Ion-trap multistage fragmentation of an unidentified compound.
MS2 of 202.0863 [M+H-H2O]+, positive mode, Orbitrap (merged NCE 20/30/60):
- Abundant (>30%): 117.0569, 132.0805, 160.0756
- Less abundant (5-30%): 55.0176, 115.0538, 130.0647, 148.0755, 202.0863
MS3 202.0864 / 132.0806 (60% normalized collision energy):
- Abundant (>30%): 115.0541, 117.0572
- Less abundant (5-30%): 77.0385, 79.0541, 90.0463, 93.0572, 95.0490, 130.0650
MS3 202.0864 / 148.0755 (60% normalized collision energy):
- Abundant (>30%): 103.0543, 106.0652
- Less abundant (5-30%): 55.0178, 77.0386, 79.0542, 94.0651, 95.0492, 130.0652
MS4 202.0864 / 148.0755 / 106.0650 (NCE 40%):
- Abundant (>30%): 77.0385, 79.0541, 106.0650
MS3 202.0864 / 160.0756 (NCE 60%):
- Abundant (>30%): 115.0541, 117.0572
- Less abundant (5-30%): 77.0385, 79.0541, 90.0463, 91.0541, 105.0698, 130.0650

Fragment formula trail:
C12H12NO2+, minus C3H2O2 gives C9H10N+
C12H12NO2+, minus C3H2O gives C9H10NO+, minus C2H2O gives C7H8N+
C12H12NO2+, minus C2H2O gives C10H10NO+
Molecular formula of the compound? C12H13NO3
Predicted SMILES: O=C(O)CCN1C(=O)CCc2ccccc21
Identity: 3-(2-oxo-1,2,3,4-tetrahydroquinolin-1-yl)propanoic acid
